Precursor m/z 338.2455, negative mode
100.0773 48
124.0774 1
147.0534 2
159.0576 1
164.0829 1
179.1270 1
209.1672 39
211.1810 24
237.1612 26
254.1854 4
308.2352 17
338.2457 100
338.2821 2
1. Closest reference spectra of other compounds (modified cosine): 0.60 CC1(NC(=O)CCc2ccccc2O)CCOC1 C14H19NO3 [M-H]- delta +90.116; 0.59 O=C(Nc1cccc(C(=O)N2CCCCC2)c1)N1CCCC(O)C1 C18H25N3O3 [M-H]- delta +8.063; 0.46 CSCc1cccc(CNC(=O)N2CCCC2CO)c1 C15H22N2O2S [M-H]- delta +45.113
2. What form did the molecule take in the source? [M-H]-
3. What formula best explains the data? C18H33N3O3
4. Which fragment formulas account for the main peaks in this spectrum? 308.2352 C17H30N3O2-; 237.1612 C13H21N2O2-; 211.1810 C12H23N2O-; 209.1672 C12H21N2O-; 100.0773 C5H10NO-
5. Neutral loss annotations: CH2O (formaldehyde) to 308.2352
6. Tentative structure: CC(C)(C)C(=O)NCC1CCCN(CC(=O)NC2CCOCC2)C1
7. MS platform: Bruker timsTOF Pro 2
8. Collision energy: 40 eV
9. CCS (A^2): 186.5
